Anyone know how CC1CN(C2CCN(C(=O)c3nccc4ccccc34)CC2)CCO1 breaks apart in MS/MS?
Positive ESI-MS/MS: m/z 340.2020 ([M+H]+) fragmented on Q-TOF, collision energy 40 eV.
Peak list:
INTENSE, over 30%: 128.050 / 239.118
MODERATE, 5 to 30%: 156.045 / 185.071
FAINT, up to 5%: 140.108 / 257.129
Ion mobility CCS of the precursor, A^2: 176.3
